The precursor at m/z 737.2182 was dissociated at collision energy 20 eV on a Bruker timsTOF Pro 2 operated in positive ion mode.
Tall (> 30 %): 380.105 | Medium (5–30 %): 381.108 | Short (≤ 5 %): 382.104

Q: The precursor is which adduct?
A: [2M+Na]+
Q: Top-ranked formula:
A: C18H19N3O3S
